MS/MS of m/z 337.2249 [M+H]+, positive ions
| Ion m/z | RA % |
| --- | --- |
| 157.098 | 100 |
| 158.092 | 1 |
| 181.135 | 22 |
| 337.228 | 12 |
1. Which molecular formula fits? C17H28N4O3
2. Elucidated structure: CCn1nccc1C1OCCCC1CN1CC(NC(=O)COC)C1
3. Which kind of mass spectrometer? Bruker timsTOF Pro 2
4. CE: 20 eV
5. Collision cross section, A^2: 173.3
